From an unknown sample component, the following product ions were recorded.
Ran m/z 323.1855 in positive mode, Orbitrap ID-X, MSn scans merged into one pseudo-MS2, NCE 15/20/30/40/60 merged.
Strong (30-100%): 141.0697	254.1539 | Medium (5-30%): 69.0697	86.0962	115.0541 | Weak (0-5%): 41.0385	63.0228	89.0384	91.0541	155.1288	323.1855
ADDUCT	[M+H]+
FORMULA	C19H22N4O
SMILES	C(C(NC(=O)Cc1cccc2ccccc12)C(C)C)n1ccnn1
